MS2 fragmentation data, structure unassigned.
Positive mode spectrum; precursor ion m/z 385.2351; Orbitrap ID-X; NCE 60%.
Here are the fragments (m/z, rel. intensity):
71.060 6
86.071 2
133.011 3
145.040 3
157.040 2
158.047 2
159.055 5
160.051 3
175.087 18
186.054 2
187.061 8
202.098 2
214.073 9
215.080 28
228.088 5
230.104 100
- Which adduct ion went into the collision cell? [M+H]+
- Suggest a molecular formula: C20H28N6O2
- Write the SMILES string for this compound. CN(C)c1ncn(-c2cccc(NC(=O)N3CCC(C4CCOCC4)C3)c2)n1
